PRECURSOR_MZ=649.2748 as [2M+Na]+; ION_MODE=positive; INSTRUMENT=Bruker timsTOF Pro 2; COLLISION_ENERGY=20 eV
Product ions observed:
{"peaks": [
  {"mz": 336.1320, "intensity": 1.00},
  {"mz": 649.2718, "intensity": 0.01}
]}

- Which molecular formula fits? C17H19N3O3
